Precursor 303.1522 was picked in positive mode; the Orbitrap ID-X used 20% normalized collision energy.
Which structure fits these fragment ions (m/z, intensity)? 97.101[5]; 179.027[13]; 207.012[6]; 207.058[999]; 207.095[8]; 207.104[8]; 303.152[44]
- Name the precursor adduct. [M+H]+
- So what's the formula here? C17H22N2OS
- What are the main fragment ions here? 207.058 C10H11N2OS+
- Key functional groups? thioether; benzene ring; pyrimidine
- Proposed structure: CCSc1nc2ccccc2c(=O)n1C1CCC(C)CC1
